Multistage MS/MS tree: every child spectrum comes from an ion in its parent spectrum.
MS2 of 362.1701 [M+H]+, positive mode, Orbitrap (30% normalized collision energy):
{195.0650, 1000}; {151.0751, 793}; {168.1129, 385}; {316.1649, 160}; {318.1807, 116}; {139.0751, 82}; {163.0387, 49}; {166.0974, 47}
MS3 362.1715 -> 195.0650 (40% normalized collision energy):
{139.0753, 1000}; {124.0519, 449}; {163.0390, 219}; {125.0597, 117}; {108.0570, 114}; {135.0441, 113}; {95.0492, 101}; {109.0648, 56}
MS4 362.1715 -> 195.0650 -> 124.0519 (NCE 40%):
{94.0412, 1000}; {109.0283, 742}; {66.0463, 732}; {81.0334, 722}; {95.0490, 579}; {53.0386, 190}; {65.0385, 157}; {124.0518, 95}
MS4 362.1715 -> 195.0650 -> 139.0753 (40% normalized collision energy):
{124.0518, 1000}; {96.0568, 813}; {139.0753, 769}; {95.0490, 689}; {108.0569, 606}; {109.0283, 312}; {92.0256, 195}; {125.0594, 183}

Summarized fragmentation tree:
C18H24N3O5+ -(C8H13N3O)-> C10H11O4+ -(C3H3O2)-> C7H8O2+
C18H24N3O5+ -(C8H13N3O)-> C10H11O4+ -(C2O2)-> C8H11O2+
1. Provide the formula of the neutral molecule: C18H23N3O5
2. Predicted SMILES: COc1cc(OC)cc(C(C(=O)O)N2CCCC(c3nc(C)no3)C2)c1
3. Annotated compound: 2-(3,5-dimethoxyphenyl)-2-[3-(3-methyl-1,2,4-oxadiazol-5-yl)piperidin-1-yl]acetic acid
